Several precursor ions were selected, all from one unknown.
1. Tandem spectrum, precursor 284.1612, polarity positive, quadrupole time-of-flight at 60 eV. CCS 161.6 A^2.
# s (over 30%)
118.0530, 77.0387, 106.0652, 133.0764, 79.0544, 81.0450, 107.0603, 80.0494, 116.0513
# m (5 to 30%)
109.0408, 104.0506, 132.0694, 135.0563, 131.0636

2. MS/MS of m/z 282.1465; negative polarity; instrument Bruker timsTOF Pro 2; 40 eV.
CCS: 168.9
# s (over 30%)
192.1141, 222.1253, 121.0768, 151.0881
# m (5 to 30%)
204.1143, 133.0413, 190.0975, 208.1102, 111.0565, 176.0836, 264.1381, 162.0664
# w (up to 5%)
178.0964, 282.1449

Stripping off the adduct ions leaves 283.1539 from 284.1612 as [M+H]+; 283.1538 from 282.1465 as [M-H]-.
Formula	C13H21N3O4
Fragments	from the [M+H]+ precursor, 133.0764 C8H9N2+; 118.0530 C7H6N2+; 107.0603 C6H7N2+; 106.0652 C7H8N+; 81.0450 C4H5N2+
Smiles	CN(CC(O)CO)C(=O)c1c[nH]nc1C1CCOCC1
Name	N-[(2S)-2,3-dihydroxypropyl]-N-methyl-3-(oxan-4-yl)-1H-pyrazole-4-carboxamide
